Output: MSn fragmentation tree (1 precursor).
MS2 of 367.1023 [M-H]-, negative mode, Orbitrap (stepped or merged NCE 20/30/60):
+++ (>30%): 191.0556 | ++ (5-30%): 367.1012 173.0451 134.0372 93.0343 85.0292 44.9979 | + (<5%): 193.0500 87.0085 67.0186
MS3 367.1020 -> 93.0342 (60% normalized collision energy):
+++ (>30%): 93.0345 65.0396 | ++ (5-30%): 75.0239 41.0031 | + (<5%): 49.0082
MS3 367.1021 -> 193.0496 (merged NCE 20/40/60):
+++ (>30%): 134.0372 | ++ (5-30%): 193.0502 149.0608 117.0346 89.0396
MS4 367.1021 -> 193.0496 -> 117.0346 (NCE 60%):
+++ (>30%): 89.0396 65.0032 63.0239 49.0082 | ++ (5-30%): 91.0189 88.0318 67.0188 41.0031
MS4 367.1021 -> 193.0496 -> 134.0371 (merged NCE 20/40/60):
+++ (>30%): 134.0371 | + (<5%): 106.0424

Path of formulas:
C17H19O9- -(C11H14O8)-> C6H5O-
C17H19O9- -(C7H10O5)-> C10H9O4- -(C2H4O3)-> C8H5O-
C17H19O9- -(C7H10O5)-> C10H9O4- -(C2H3O2)-> C8H6O2-
Formula	C17H20O9
Np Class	Shikimates and Phenylpropanoids / Phenylpropanoids (C6-C3)
Smiles	OC1(C(=O)O)CC(O)C(O)C(OC(=O)C=Cc2ccc(O)c(OC)c2)C1
